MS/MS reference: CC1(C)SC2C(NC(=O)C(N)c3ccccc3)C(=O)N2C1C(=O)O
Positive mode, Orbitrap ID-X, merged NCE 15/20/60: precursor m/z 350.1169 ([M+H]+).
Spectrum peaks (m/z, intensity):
106.065 | 100 (C7H8N+)
192.048 | 30 (C10H10NOS+)
160.043 | 29 (C6H10NO2S+)
174.055 | 26 (C10H8NO2+)
114.037 | 18 (C5H8NS+)
118.065 | 16 (C8H8N+)
79.054 | 15 (C6H7+)
114.001 | 15 (C4H4NOS+)
70.065 | 9 (C4H8N+)
91.054 | 8 (C7H7+)
350.117 | 6 (C16H20N3O4S+)
146.060 | 5 (C9H8NO+)
121.010 | 4
211.071 | 4 (C9H11N2O4+)
164.053 | 4
74.006 | 4 (C2H4NS+)
